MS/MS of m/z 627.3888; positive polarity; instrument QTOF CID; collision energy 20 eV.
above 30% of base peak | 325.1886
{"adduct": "[2M+Na]+", "neutral_mass": "302.1994", "formula": "C18H26N2O2", "fragments": "325.1886 C18H26N2NaO2+"}
